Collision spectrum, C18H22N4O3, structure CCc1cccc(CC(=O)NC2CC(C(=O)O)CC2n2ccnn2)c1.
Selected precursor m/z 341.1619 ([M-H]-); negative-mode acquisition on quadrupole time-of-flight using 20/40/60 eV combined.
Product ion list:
Major (30-100%): [341.162,195.089]
Moderate (5-30%): [68.026,126.056,272.130,123.093,167.082,145.066]
